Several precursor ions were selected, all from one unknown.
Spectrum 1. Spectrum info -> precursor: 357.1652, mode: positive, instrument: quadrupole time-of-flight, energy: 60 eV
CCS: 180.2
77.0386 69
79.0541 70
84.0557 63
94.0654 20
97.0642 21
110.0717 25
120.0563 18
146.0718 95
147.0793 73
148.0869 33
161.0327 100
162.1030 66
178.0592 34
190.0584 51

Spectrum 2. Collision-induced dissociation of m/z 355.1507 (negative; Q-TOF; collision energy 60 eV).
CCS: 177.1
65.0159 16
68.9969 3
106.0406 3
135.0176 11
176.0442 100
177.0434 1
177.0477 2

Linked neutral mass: 356.1579 from 357.1652 as [M+H]+; 356.1580 from 355.1507 as [M-H]-
Question: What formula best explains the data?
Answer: C15H19F3N6O
Question: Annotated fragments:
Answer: from the [M-H]- precursor, 176.0442 C6H5F3N3-
Question: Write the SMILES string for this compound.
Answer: Cc1nc(NCC2CC(c3nncn3C)CC2O)cc(C(F)(F)F)n1
